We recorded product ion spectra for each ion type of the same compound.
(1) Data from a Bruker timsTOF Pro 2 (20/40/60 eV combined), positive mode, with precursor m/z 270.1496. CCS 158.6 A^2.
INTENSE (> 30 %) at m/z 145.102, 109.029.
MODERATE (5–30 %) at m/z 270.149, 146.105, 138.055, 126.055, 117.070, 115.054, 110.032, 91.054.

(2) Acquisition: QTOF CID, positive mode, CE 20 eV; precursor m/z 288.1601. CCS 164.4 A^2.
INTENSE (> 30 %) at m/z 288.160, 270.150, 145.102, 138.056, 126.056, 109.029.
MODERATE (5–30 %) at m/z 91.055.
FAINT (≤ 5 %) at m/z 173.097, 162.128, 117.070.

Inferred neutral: 287.1529 from 270.1496 as [M+H-H2O]+; 287.1528 from 288.1601 as [M+H]+
Which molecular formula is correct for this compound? C17H21NO3
Fragment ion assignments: from the [M+H]+ precursor, 270.150 C17H20NO2+, 145.102 C11H13+, 138.056 C7H8NO2+, 126.056 C6H8NO2+, 109.029 C6H5O2+
Structure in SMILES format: Cc1ccoc1C(=O)NCC(C)(CO)Cc1ccccc1
